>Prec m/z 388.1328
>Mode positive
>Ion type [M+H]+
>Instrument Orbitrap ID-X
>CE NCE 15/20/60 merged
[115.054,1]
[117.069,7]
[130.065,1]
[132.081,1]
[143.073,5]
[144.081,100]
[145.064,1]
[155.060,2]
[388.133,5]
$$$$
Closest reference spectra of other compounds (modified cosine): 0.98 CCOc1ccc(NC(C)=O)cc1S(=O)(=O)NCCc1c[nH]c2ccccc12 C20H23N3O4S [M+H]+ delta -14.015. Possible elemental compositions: C19H21N3O4S (+0.6 ppm), C17H23FNO6P (+2.1 ppm), C15H25F3NO3PS (+2.7 ppm), C20H17N7S (-2.8 ppm), C21H23Cl2N3 (-3.6 ppm); 59 CHNOPSFCl formulas within 5 ppm. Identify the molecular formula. C19H21N3O4S. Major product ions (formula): 144.081 C10H10N+; 143.073 C10H9N+. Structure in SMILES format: c1(CCNS(=O)(=O)c2ccc(OC)c(NC(C)=O)c2)c[nH]c2ccccc12.
